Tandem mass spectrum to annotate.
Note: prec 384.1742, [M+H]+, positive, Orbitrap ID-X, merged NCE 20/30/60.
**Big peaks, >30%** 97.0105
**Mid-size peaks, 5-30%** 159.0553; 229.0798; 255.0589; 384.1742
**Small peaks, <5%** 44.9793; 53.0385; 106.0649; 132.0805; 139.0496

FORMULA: C21H25N3O2S
SMILES: C(=O)(NC(C)C1CCCCO1)c1ccc2c(c1)nc(C)n2Cc1ccsc1
